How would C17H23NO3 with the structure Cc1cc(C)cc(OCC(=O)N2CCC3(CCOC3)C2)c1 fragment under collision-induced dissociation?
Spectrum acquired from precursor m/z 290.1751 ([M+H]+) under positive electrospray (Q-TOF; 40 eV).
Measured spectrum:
[82.065:38] (C5H8N+); [97.065:77] (C6H9O+); [105.070:80] (C8H9+); [107.086:30] (C8H11+); [126.092:80] (C7H12NO+); [135.081:100] (C9H11O+); [140.107:87] (C8H14NO+); [141.079:41] (C7H11NO2+).
Collision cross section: 177.7
